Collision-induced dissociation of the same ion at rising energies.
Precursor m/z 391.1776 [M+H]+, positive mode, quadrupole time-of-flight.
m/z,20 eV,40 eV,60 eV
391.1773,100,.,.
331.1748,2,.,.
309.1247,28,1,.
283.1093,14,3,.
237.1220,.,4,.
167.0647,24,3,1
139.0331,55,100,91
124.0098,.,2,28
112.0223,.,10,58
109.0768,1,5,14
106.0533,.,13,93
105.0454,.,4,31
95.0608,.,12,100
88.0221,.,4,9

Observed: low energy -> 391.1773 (C17H26F3N4OS+) base peak; high energy -> 95.0608 (C5H7N2+) base peak.
FRAGMENTS	309.1247 C13H20F3N2OS+; 283.1093 C11H18F3N2OS+; 95.0608 C5H7N2+
FORMULA	C17H25F3N4OS
SMILES	Cn1cc(C2CSCCN2CC(=O)NC2CCC(C(F)(F)F)CC2)cn1
